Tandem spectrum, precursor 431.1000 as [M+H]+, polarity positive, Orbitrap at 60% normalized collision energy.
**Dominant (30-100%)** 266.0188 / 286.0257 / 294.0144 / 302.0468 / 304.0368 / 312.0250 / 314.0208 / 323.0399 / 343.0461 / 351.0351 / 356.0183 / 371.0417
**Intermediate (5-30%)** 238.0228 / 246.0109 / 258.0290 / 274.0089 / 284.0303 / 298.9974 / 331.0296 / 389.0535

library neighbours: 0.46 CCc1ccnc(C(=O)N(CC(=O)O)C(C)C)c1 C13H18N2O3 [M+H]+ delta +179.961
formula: C17H17F3N4O4S
neutral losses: C3H6 (propene) to 389.0535
groups: carboxylic acid; thiophene; pyrazole; pyrimidine; trifluoromethyl
smiles: Cc1[nH]nc(C(F)(F)F)c1Cc1sc2c(c1C(=O)O)c(=O)n(C)c(=O)n2C(C)C
